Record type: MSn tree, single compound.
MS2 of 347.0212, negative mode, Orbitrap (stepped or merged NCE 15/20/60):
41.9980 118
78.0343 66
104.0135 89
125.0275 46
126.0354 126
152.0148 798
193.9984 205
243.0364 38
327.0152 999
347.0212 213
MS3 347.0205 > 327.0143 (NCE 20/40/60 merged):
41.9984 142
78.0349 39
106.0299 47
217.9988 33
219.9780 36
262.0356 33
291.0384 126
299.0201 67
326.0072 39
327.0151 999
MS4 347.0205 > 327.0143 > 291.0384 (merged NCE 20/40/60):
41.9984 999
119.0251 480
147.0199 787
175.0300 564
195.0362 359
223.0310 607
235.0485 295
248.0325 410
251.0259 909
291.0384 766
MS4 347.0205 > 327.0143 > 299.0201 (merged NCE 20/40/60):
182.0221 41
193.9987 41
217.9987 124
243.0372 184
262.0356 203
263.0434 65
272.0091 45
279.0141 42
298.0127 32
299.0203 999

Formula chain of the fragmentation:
C14H8ClF4N2O2- -(FH)-> C14H7ClF3N2O2- -(ClH)-> C14H6F3N2O2-
C14H8ClF4N2O2- -(FH)-> C14H7ClF3N2O2- -(CO)-> C13H7ClF3N2O-
Question: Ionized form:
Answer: [M-H]-
Question: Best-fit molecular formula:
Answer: C14H9ClF4N2O2
Question: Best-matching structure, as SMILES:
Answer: O=C(Nc1ccc(Cl)c(C(F)(F)F)c1)Nc1ccc(O)cc1F
